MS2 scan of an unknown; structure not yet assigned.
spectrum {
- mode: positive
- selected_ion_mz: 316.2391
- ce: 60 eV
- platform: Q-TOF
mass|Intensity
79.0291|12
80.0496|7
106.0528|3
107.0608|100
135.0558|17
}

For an [M+H]+ ion, the uncharged species has mass 316.2391 - 1.0073 = 315.2318 Da.
Taking C19H29N3O from the 8 candidates at 10 ppm (+2.4 ppm error, RDBE 7).
Here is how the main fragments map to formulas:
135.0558 C7H7N2O+, loss of C12H23N
107.0608 C6H7N2+, loss of C13H23NO
106.0528 C6H6N2+, loss of C13H24NO
80.0496 C5H6N+, loss of C14H24N2O
79.0291 C4H3N2+, loss of C15H27NO
Likely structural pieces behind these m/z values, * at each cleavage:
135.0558 *C(=O)CCc1cnccn1
107.0608 *CCc1cnccn1
106.0528 *CCc1cnccn1
80.0496 *CC1CCCN1*
Confirmed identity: 1-[2-(2-cyclohexylethyl)pyrrolidin-1-yl]-3-(pyrazin-2-yl)propan-1-one, C19H29N3O, c1cnc(CCC(=O)N2CCCC2CCC2CCCCC2)cn1
